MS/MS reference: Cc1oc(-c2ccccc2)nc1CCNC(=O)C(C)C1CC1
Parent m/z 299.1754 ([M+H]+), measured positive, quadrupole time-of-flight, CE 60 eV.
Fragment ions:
>30%: 77.039 [C6H5+]; 104.050 [C7H6N+]; 105.034 [C7H5O+]
5-30%: 69.070 [C5H9+]; 83.049 [C5H7O+]; 84.045 [C4H6NO+]; 144.081 [C10H10N+]
<5%: 143.073 [C10H9N+]
